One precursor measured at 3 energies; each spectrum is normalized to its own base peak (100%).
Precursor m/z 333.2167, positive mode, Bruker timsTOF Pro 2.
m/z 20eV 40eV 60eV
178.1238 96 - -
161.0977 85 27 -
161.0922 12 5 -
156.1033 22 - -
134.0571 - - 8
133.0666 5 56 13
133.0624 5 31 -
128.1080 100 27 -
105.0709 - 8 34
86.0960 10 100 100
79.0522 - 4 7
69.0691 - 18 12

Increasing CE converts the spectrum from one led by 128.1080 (C7H14NO+) to one led by 86.0960 (C5H12N+).
{"adduct": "[M+H]+", "formula": "C19H28N2O3", "smiles": "CCOc1ccc(C2CC2NC(=O)C(NC(C)=O)C(C)(C)C)cc1", "name": "(2S)-2-acetamido-N-[(1R,2S)-2-(4-ethoxyphenyl)cyclopropyl]-3,3-dimethylbutanamide"}
